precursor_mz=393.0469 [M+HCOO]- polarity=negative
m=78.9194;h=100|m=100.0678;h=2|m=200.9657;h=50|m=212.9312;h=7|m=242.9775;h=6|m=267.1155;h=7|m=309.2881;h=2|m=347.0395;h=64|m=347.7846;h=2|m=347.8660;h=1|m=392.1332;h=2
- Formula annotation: C16H17BrN2O2
- Which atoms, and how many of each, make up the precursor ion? C17H18BrN2O4-
- What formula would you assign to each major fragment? 347.0395 C16H16BrN2O2-; 267.1155 C16H15N2O2-; 242.9775 C8H8BrN2O2-; 212.9312 C6H2BrN2O2-; 200.9657 C6H6BrN2O-; 78.9194 Br-
- Neutral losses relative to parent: CH2O2 (formic acid from the adduct) to 347.0395
- Any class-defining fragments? 78.9194 = bromide
- Which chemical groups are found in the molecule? amide; benzene ring; pyridine; aryl bromide
- Structure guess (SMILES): Cn1cc(NC(=O)CCCc2ccccc2)cc(Br)c1=O
- Best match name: N-(5-bromo-1-methyl-6-oxo-1,6-dihydropyridin-3-yl)-4-phenylbutanamide
- Instrument: Bruker timsTOF Pro 2
- Collision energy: 40 eV
- Collision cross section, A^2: 260.4
